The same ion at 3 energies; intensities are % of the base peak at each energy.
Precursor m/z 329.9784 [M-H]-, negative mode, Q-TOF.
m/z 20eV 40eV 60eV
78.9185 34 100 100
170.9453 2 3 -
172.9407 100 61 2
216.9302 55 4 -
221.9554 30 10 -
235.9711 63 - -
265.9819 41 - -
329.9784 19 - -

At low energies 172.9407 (C6H3BrF-) dominates the spectrum; 78.9185 (Br-) does so at high energies.
1. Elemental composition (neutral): C12H11BrFNO4
2. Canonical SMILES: O1CCN(C(=O)c2cc(Br)ccc2F)C(C(=O)O)C1
3. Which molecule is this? 4-(5-bromo-2-fluorobenzoyl)morpholine-3-carboxylic acid
